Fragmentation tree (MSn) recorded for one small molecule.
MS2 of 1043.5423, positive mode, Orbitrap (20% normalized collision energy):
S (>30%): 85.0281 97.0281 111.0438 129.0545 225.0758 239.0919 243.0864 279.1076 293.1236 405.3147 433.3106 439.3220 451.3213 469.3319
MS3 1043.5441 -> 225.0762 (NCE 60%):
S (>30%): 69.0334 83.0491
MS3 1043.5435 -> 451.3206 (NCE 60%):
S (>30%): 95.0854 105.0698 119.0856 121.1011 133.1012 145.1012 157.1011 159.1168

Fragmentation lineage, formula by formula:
C52H83O21+ -(C22H40O18)-> C30H43O3+
Ion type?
[M+H-H2O]+
Which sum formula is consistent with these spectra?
C52H84O22
Annotated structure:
CC1OC(OC2C(O)COC(OC3C(C)OC(OC4C(OC(=O)C56CCC(C)(C)CC5C5=CCC7C8(C)CC(O)C(O)C(C)(CO)C8C(O)CC7(C)C5(C)CC6)OCC(O)C4O)C(O)C3O)C2O)C(O)C(O)C1O
